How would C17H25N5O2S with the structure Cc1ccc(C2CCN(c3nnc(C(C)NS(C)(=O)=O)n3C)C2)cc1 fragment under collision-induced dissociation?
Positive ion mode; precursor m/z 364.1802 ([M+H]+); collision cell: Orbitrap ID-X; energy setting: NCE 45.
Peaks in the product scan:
69.045 9
82.065 24
105.070 16 C8H9+
111.066 54 C4H7N4+
137.082 68 C6H9N4+
145.101 51 C11H13+
154.109 5 C6H12N5+
167.117 8 C7H13N5+
200.143 8
201.139 14
232.086 44 C7H14N5O2S+
243.160 41 C14H19N4+
257.163 7
269.176 100 C16H21N4+
270.172 18 C15H20N5+
364.180 23 C17H26N5O2S+
